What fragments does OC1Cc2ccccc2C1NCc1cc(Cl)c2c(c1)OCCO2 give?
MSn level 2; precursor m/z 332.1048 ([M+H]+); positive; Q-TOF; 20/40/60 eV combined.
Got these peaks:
[91.055 → 0.091 C7H7+, 133.065 → 0.106 C9H9O+, 155.026 → 0.071 C8H8ClO+, 157.007 → 0.166 C7H6ClO2+, 165.010 → 0.046 C9H6ClO+, 183.021 → 1.000 C9H8ClO2+]
Collision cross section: 180.4
